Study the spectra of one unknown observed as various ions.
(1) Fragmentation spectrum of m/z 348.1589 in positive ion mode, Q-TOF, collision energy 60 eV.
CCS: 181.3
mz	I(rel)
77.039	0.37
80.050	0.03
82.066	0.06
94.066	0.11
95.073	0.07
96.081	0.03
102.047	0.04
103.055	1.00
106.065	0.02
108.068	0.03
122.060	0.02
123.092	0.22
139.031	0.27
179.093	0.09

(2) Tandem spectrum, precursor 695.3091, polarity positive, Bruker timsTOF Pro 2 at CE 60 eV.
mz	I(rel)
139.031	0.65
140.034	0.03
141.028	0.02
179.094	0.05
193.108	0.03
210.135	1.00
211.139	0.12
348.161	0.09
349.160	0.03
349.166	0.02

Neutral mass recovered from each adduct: 347.1516 from 348.1589 as [M+H]+; 347.1509 from 695.3091 as [2M+H]+.
MolecularFormula: C17H22ClN5O
Key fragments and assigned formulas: from the [2M+H]+ precursor, 210.135 C9H16N5O+; 179.094 C8H11N4O+; 139.031 C8H8Cl+
SMILES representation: CNC(=O)c1nc(C2CCN(C(C)c3ccccc3Cl)CC2)n[nH]1
